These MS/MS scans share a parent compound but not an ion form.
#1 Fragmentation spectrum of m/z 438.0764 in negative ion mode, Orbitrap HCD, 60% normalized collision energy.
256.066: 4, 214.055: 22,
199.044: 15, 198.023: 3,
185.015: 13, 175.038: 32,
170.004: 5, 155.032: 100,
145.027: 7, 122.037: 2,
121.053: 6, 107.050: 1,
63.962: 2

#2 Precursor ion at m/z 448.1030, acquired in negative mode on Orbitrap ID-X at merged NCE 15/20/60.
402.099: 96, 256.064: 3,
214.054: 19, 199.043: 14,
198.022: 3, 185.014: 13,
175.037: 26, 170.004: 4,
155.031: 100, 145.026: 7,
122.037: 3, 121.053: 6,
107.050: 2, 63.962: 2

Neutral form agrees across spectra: 403.1070 from 438.0764 as [M+Cl]-; 403.1048 from 448.1030 as [M+HCOO]-.
FORMULA: C18H20F3NO4S
FRAGMENTS: from the [M+HCOO]- precursor, 402.099 C18H19F3NO4S-, 145.026 C7H4F3-
SMILES: CCOc1ccc(S(=O)(=O)NCC(O)c2ccc(C(F)(F)F)cc2)cc1C
